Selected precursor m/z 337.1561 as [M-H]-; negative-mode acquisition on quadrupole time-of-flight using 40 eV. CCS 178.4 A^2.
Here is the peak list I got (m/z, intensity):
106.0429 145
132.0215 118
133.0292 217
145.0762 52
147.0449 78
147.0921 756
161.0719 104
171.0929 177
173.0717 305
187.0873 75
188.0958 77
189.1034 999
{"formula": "C20H22N2O3", "smiles": "COc1ccccc1CC(=O)N1CCCc2c(NC(C)=O)cccc21"}
